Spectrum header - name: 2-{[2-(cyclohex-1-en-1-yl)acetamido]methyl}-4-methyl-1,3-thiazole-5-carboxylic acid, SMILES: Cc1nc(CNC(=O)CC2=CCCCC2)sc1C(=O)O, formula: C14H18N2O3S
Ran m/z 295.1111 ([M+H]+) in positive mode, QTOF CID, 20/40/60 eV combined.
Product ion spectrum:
#;MZ;relative abundance
1;77.0388;3
2;79.0546;3
3;81.0708;3
4;85.0107;2
5;87.9979;4
6;93.0701;6
7;95.0861;69
8;100.0222;3
9;123.0811;11
10;128.0170;4
11;144.0115;5
12;155.0277;8
13;156.0117;100
14;173.0385;97
15;295.1114;43
CCS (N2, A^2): 171.7
